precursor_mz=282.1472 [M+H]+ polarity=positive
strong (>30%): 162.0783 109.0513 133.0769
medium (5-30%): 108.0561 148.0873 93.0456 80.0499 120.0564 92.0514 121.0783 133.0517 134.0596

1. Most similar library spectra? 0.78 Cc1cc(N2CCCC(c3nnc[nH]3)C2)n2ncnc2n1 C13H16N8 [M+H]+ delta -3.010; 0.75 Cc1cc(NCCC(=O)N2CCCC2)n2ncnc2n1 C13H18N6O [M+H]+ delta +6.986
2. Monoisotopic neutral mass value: 281.1389
3. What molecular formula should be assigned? C14H15N7
4. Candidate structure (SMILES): Cc1cc(N2CCc3cnc(C)nc3C2)n2ncnc2n1
5. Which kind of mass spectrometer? Bruker timsTOF Pro 2
6. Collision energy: 60 eV
7. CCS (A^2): 263.5
